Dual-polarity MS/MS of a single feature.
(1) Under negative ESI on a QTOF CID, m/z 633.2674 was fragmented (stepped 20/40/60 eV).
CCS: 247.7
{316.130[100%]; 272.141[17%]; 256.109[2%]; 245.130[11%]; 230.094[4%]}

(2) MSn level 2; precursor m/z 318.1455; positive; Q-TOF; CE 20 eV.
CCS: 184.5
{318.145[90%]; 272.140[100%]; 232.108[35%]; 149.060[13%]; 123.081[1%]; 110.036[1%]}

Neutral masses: 317.1373 from 633.2674 as [2M-H]-, 317.1382 from 318.1455 as [M+H]+.
- Empirical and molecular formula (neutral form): C16H19N3O4
- Annotate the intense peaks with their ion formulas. from the [2M-H]- precursor, 316.130 C16H18N3O4-; 272.141 C15H18N3O2-; 230.094 C12H12N3O2-
- Any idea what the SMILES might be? CC(C)(C(=O)O)n1cc(NC(=O)c2ccc(C)c(OC)c2)cn1
